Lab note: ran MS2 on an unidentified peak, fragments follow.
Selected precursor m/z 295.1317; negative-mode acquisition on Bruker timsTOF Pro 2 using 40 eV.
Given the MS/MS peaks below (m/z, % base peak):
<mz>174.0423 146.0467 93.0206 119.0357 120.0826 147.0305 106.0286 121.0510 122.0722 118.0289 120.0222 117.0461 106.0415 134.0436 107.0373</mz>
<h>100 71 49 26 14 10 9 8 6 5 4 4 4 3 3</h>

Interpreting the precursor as [M-H]- gives M = 295.1317 + 1.0073, i.e. 296.1390 Da.
Of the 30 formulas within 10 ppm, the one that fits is C15H16N6O (+1.4 ppm, RDBE 11).
With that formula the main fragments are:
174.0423 C7H4N5O-, loss of C8H11N
146.0467 C6H4N5-, loss of C9H11NO
121.0510 C5H5N4-, loss of C10H10N2O
120.0826 C8H10N-, loss of C7H5N5O
119.0357 C5H3N4-, loss of C10H12N2O
Annotated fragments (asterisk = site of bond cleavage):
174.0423 *C(=O)CNc1nccn2cnnc12
146.0467 *CNc1nccn2cnnc12
121.0510 *c1nccn2cnnc12
120.0826 *Nc1ccccc1CC
Candidate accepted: CCc1ccccc1NC(=O)CNc1nccn2cnnc12, C15H16N6O.
